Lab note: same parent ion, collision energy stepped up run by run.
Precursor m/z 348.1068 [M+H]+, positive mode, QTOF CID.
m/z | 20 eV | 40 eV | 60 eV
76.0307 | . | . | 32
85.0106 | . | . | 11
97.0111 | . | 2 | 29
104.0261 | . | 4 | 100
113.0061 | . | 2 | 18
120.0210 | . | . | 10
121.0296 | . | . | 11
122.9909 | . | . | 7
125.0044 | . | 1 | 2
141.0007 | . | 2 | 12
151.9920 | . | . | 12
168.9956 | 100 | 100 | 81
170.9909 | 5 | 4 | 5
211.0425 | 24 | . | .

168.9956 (C7H5O3S+) dominates at low energy and 104.0261 (C7H4O+) at high energy.
Determine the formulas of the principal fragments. 211.0425 C10H11O3S+; 168.9956 C7H5O3S+; 151.9920 C7H4O2S+; 141.0007 C6H5O2S+; 104.0261 C7H4O+; 97.0111 C5H5S+; 76.0307 C6H4+. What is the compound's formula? C18H18FNO3S. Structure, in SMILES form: CC(C)S(=O)(=O)c1ccccc1C(=O)N1CCc2ccc(F)cc21.
